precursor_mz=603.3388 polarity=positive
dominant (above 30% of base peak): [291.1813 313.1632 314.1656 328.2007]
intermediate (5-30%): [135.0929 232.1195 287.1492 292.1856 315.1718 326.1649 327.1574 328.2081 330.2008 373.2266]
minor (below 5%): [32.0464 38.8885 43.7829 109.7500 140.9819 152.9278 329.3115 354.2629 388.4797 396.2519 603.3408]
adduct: [2M+Na]+
formula: C15H22N4O2
rdbe: 7
smiles: Cn1nc(CNC(=O)C23CNCC2COC3)cc1C1CC1
instrument: Bruker timsTOF Pro 2
collision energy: 20/40/60 eV combined
ccs: 244.5
